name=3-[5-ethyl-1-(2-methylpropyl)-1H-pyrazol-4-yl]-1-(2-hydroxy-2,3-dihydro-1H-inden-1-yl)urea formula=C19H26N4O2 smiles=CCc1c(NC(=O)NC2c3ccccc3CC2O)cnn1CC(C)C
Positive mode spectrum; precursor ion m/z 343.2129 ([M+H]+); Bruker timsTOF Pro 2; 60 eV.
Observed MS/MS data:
Dominant: 105.0702	110.0353	138.0667. Intermediate: 77.0390	79.0544	82.0403	91.0542	95.0604	103.0544	115.0544	133.0653. Minor: 78.0337	83.0607	110.0714	111.0558	117.0578	121.0396	123.0436	132.0815.
Collision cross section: 185.0
